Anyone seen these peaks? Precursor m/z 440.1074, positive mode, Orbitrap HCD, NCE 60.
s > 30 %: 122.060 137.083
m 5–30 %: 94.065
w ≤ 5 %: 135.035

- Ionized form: [M+H]+
- Formulas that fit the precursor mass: C22H18FN3O4S (-0.2 ppm), C25H14F5NO (+1.3 ppm), C17H13N9O6 (+2.8 ppm), C12H19ClF5N7OS (+4.7 ppm); 134 CHNOPSFCl formulas within 5 ppm
- What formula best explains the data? C22H18FN3O4S
- Which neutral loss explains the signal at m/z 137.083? C14H8FN2O3S
- Please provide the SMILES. COc1ccc(C)cc1NS(=O)(=O)c1ccccc1-c1nc(-c2ccc(F)cc2)no1
- Compound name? 2-[3-(4-FLUOROPHENYL)-1,2,4-OXADIAZOL-5-YL]-N-(2-METHOXY-5-METHYLPHENYL)BENZENE-1-SULFONAMIDE
